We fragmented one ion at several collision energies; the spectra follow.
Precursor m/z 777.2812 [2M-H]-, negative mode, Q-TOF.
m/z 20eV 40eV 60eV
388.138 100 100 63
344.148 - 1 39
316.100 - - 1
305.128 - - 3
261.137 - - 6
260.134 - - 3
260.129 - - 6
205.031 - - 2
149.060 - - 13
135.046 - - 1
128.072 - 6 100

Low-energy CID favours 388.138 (C18H21F3NO5-), whereas high-energy CID favours 128.072 (C6H10NO2-).
{"formula": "C18H22F3NO5", "smiles": "COc1cc(CCC(=O)N2CCCC(C(=O)O)C2)ccc1OCC(F)(F)F", "name": "1-{3-[3-methoxy-4-(2,2,2-trifluoroethoxy)phenyl]propanoyl}piperidine-3-carboxylic acid"}
